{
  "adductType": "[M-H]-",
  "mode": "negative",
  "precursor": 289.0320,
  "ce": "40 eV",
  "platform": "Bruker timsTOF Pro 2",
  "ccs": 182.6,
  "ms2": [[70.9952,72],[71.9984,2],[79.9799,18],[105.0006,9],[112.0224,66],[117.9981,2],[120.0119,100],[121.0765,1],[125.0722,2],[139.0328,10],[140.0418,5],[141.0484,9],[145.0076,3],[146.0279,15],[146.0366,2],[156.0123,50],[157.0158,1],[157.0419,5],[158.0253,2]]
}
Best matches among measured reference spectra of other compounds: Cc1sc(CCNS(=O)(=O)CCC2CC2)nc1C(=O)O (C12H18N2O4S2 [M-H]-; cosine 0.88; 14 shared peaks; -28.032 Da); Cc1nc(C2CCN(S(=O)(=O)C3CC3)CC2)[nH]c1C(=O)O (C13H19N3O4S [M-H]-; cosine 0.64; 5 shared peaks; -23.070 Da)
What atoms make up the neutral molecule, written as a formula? C10H14N2O4S2
Can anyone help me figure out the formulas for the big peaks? 156.0123 C6H6NO2S-, 146.0279 C5H8NO2S-, 120.0119 C3H6NO2S-, 112.0224 C5H6NS-, 79.9799 H2NO2S-
What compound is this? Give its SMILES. s1c(CCNS(=O)(=O)C2CC2)nc(C(=O)O)c1C
Library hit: 2-(2-cyclopropanesulfonamidoethyl)-5-methyl-1,3-thiazole-4-carboxylic acid
